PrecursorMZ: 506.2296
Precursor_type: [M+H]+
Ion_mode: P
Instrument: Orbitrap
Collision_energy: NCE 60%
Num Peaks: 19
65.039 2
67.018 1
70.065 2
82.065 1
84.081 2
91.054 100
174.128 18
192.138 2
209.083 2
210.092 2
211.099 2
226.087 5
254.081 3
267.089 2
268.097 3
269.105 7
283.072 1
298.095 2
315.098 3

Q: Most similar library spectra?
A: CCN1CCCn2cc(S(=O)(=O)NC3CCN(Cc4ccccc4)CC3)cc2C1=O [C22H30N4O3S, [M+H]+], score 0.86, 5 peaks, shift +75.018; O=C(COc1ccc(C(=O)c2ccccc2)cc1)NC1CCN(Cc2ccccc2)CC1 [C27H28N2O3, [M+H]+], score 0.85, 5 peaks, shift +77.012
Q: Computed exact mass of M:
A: 505.2213
Q: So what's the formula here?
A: C28H31N3O6
Q: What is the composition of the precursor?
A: C28H32N3O6+
